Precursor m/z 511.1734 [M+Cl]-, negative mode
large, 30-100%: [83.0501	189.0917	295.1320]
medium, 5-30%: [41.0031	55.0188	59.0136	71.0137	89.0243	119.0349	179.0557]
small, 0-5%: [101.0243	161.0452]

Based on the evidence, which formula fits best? C25H32O9
For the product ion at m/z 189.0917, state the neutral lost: C13H19ClO7
Which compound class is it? Linear diarylheptanoids
Biosynthetic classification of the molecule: Shikimates and Phenylpropanoids > Diarylheptanoids > Linear diarylheptanoids
Any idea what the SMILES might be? O=C(CCc1ccc(O)cc1)CC(CCc1ccc(O)cc1)OC1OC(CO)C(O)C(O)C1O
Record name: 1,7-bis(4-hydroxyphenyl)-5-[(2R,3R,4S,5S,6R)-3,4,5-trihydroxy-6-(hydroxymethyl)oxan-2-yl]oxyheptan-3-one
Primary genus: Betula
Instrument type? Orbitrap ID-X, MSn scans merged into one pseudo-MS2
Which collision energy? stepped or merged NCE 20/30/40/60
